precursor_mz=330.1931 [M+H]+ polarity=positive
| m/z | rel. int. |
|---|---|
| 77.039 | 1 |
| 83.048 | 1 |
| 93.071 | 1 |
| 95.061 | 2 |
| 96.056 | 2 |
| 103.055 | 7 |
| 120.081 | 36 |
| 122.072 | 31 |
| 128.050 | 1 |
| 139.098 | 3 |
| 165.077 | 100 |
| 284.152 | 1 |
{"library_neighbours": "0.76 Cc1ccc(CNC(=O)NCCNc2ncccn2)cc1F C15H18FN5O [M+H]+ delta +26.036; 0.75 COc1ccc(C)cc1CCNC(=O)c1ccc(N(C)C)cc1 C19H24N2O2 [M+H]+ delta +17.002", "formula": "C17H23N5O2", "precursor_ion": "C17H24N5O2+", "fragments": "165.077 C7H9N4O+, 122.072 C6H8N3+, 120.081 C8H10N+", "smiles": "CCOC(CNC(=O)NC1CCc2ncnn2C1)c1ccccc1", "instrument": "Bruker timsTOF Pro 2", "collision_energy": "40 eV", "ccs": "181.6"}
